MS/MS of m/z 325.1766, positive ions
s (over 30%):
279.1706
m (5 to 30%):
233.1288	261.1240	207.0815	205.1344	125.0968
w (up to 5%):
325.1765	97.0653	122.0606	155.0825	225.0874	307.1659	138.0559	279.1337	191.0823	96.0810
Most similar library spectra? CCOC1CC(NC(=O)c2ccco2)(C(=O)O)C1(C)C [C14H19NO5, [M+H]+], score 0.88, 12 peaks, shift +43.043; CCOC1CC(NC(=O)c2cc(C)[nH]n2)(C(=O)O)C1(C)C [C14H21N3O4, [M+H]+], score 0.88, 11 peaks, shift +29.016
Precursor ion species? [M+H]+
Which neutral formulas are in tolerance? C16H24N2O5 (+2.5 ppm), C14H29FN2OS2 (-3.7 ppm), C14H21FN6O2 (-5.2 ppm), C19H26F2S (-9.3 ppm); 32 CHNOPSFCl formulas within 10 ppm
Elemental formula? C16H24N2O5
Translate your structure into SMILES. C1(OCC)CC(NC(=O)c2cc(C(C)C)on2)(C(=O)O)C1(C)C
Which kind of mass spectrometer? Bruker timsTOF Pro 2
Collision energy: 20 eV
CCS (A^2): 178.4
